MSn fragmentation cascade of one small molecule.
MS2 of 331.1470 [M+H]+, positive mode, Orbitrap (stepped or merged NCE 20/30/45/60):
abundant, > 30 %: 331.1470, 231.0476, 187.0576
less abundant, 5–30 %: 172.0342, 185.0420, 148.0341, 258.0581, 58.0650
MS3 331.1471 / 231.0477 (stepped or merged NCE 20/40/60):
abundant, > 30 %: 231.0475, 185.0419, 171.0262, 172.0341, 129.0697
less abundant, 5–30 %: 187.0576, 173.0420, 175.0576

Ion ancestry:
C18H23N2O2S+, minus C5H12N2 gives C13H11O2S+
formula	C18H22N2O2S
smiles	CCOC(=O)C(C#N)(CCN(C)C)c1csc2ccc(C)cc12
